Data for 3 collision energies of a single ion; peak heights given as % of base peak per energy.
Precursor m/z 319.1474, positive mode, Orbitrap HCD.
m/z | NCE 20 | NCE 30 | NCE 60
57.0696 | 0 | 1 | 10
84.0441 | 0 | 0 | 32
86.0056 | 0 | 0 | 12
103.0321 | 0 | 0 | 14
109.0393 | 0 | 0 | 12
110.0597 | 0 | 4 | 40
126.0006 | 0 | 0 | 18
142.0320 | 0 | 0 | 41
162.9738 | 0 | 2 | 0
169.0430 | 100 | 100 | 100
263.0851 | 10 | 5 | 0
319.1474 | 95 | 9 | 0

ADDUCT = [M+H]+
FRAGMENTS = 169.0430 C7H9N2OS+; 126.0006 C5H4NOS+; 109.0393 C5H5N2O+
FORMULA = C17H22N2O2S
SMILES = Cc1cc(=O)nc(SCCOc2ccc(C(C)(C)C)cc2)[nH]1
